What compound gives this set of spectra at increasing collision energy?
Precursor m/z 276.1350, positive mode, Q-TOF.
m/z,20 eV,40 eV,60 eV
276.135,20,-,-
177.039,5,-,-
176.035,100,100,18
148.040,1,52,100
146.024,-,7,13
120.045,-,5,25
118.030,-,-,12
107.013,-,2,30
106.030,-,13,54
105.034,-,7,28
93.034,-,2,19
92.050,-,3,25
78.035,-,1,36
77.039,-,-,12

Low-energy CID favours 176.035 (C9H6NO3+), whereas high-energy CID favours 148.040 (C8H6NO2+).
Adduct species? [M+H]+
Base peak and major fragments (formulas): 176.035 C9H6NO3+; 148.040 C8H6NO2+; 146.024 C8H4NO2+; 120.045 C7H6NO+; 118.030 C7H4NO+; 106.030 C6H4NO+; 105.034 C7H5O+; 93.034 C6H5O+
Formula: C14H17N3O3
SMILES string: CC1CN(C(=O)c2cccc3c2OCC(=O)N3)CCN1
